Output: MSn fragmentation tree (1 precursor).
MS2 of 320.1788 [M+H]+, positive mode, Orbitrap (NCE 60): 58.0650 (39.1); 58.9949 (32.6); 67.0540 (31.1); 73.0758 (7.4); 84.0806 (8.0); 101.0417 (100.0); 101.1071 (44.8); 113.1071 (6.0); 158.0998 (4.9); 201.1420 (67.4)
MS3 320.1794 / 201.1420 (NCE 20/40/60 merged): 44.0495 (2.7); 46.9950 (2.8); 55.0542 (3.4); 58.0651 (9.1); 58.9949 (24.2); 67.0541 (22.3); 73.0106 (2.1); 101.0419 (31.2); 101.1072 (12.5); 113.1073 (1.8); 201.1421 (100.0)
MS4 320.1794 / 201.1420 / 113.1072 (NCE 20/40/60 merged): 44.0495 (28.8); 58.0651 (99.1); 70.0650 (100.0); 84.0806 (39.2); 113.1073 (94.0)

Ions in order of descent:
C17H26N3OS+, minus C7H5NO gives C10H21N2S+, minus C4H8S gives C6H13N2+
MolecularFormula: C17H25N3OS. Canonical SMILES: O=C(Nc1ccccc1)N1CCCN(C2CCSCC2)CC1.
